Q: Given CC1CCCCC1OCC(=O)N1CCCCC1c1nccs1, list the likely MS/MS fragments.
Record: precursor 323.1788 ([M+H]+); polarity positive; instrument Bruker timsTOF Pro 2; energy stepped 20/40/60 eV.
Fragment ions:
Strong, > 30 %:
227.0863 [C10H15N2O2S+]
Medium, 5–30 %:
70.0660 [C4H8N+] 84.0815 [C5H10N+] 86.0066 [C3H4NS+] 97.1019 [C7H13+] 128.0712 [C6H10NO2+] 152.0534 [C8H10NS+] 169.0799 [C8H13N2S+] 323.1797 [C17H27N2O2S+]
Weak, ≤ 5 %:
98.0064 [C4H4NS+] 100.0221 [C4H6NS+] 124.0218 [C6H6NS+] 142.0867 [C7H12NO2+] 209.0750 [C10H13N2OS+]
Ion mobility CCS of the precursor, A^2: 178.8
